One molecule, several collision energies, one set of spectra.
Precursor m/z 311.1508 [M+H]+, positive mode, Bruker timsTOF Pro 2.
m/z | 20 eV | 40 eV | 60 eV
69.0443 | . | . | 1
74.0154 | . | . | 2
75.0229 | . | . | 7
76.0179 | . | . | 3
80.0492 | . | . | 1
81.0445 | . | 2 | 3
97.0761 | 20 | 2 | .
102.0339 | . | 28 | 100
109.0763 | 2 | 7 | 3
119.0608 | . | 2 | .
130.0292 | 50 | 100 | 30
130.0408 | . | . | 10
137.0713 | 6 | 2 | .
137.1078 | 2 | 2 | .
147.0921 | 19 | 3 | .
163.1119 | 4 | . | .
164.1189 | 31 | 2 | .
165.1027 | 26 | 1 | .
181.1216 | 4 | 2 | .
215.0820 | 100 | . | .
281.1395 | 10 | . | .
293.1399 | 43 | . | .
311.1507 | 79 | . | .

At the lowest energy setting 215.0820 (C12H11N2O2+) is the base peak; at the highest, 102.0339 (C7H4N+) is.
{"fragments": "293.1399 C17H17N4O+; 215.0820 C12H11N2O2+; 165.1027 C9H13N2O+; 164.1189 C9H14N3+; 147.0921 C9H11N2+; 130.0408 C7H4N3+; 130.0292 C8H4NO+; 102.0339 C7H4N+", "formula": "C17H18N4O2", "smiles": "CCn1cc(C2OCCC2NC(=O)c2cccc(C#N)c2)cn1", "name": "3-cyano-N-[(2R,3S)-2-(1-ethyl-1H-pyrazol-4-yl)oxolan-3-yl]benzamide"}
